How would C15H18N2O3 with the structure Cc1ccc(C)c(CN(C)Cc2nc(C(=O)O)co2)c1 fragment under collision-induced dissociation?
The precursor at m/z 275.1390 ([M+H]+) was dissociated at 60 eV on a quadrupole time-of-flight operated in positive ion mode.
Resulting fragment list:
65.038=45
77.039=252
79.055=53
91.055=1000
93.070=75
103.055=203
104.062=290
115.055=131
117.070=225
119.086=744
Ion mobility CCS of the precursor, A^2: 163.8
